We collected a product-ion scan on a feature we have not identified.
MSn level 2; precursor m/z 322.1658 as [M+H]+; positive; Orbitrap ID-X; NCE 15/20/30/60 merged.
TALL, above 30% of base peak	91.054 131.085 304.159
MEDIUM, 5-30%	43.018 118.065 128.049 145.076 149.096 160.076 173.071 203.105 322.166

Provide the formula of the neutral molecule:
C18H19N5O
Structure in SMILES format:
Cc1ccc(NC(=O)c2nnn(Cc3ccccc3)c2N)cc1C
Proper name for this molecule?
5-amino-1-benzyl-N-(3,4-dimethylphenyl)-1H-1,2,3-triazole-4-carboxamide
